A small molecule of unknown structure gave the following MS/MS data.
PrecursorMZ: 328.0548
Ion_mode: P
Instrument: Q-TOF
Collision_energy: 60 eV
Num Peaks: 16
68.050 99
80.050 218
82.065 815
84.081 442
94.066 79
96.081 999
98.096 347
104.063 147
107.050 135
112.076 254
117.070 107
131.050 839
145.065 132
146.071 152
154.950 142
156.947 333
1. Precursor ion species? [M+H]+
2. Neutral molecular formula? C14H18BrNO3
3. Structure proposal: COCC(=O)N1CCC(Oc2cccc(Br)c2)CC1
